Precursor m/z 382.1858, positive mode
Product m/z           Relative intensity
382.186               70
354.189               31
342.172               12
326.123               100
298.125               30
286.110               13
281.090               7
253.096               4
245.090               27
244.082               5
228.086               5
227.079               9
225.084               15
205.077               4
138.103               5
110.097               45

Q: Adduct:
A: [M+H]+
Q: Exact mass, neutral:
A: 381.1776
Q: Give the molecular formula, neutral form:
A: C18H22F3N5O
Q: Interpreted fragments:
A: 354.189 C17H23F3N5+, 326.123 C14H15F3N5O+, 286.110 C14H13FN5O+, 245.090 C11H12F3N2O+, 225.084 C11H11F2N2O+
Q: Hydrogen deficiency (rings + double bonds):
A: 9
Q: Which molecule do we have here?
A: 4-[(1-tert-butyl-1H-1,2,3-triazol-4-yl)methyl]-3-[2-(trifluoromethyl)phenyl]piperazin-2-one
Q: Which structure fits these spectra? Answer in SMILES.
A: CC(C)(C)n1cc(CN2CCNC(=O)C2c2ccccc2C(F)(F)F)nn1
Q: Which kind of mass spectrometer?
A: Bruker timsTOF Pro 2
Q: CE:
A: 20 eV
Q: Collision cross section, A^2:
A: 186.8
